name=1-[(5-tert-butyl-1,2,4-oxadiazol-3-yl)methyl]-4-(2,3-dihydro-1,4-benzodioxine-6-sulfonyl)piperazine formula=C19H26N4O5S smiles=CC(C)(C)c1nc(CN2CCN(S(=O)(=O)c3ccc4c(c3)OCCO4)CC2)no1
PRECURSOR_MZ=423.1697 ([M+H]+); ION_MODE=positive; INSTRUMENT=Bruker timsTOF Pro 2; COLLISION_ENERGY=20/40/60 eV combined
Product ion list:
strong (>30%): 297.091 [C13H17N2O4S+]
medium (5-30%): 97.076 [C5H9N2+] 107.013 [C6H3O2+] 135.045 [C8H7O2+] 149.060 199.006 [C8H7O4S+] 299.089 423.170 [C19H27N4O5S+]
weak (<5%): 83.060 [C4H7N2+] 151.039
CCS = 206.1
